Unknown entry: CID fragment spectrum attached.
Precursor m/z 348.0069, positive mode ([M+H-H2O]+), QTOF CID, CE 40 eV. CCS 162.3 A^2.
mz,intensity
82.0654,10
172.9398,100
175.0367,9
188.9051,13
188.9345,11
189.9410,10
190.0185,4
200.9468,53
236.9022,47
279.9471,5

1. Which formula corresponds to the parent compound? C13H17BrFNO3S
2. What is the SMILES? CCC1(O)CCN(S(=O)(=O)c2cc(Br)ccc2F)CC1
3. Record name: 1-(5-bromo-2-fluorobenzenesulfonyl)-4-ethylpiperidin-4-ol
